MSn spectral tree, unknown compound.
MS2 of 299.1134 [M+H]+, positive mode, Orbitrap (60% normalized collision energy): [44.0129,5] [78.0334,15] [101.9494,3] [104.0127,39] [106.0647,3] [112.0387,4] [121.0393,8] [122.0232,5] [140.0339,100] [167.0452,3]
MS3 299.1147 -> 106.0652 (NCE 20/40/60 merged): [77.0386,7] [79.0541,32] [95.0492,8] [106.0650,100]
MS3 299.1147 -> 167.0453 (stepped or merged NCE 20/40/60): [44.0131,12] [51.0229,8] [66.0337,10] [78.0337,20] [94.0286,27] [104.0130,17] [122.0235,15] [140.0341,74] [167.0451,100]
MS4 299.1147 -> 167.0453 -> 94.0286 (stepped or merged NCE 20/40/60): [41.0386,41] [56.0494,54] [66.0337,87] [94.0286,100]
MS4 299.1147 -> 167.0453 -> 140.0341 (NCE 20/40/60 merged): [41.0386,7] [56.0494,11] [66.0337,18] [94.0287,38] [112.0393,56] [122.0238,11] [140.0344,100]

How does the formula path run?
C15H15N4O3+ -(C8H7N3O3)-> C7H8N+
Provide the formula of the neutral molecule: C15H14N4O3
Top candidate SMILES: NC(=O)c1cccc(C(=O)NC(C(N)=O)c2ccccc2)n1
